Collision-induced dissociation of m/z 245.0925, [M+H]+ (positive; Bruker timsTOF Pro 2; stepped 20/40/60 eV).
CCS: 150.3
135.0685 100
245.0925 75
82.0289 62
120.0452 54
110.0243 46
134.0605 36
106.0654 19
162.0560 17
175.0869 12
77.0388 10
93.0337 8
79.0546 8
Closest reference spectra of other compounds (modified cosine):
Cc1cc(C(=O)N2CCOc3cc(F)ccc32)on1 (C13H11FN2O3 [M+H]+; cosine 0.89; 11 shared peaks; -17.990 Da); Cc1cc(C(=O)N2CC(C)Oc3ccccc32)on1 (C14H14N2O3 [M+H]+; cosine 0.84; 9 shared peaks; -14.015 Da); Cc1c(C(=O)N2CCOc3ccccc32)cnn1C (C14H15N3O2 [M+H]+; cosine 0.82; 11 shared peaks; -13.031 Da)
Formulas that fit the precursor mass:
C13H12N2O3 (+1.8 ppm), C7H14F2N2O5 (-7.6 ppm), C5H17ClN6OS (-8.5 ppm), C8H18FO5P (-9.7 ppm); 21 CHNOPSFCl formulas within 10 ppm
Assigned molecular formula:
C13H12N2O3
Annotated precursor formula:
C13H13N2O3+
What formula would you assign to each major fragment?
135.0685 C8H9NO+; 134.0605 C8H8NO+; 120.0452 C7H6NO+; 110.0243 C5H4NO2+; 82.0289 C4H4NO+
Is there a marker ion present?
77.0388 = phenyl
Which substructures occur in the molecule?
amide; benzene ring
Suggested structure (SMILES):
C1CN(C(=O)c2cc(C)no2)c2ccccc2O1
